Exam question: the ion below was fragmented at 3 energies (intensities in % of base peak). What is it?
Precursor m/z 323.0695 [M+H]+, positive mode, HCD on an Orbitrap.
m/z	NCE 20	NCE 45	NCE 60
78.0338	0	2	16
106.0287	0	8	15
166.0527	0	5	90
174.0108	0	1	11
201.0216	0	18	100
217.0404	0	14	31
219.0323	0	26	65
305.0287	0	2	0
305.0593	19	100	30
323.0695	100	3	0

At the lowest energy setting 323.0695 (C17H12ClN4O+) is the base peak; at the highest, 201.0216 (C11H6ClN2+) is.
Q: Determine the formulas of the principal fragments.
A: 305.0593 C17H10ClN4+; 201.0216 C11H6ClN2+; 166.0527 C11H6N2+; 106.0287 C6H4NO+; 78.0338 C5H4N+
Q: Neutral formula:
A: C17H11ClN4O
Q: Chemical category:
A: Pyridoindoles
Q: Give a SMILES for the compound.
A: c1c(Cl)cc(NC(=O)c2cccnc2)c2[nH]c3cnccc3c12
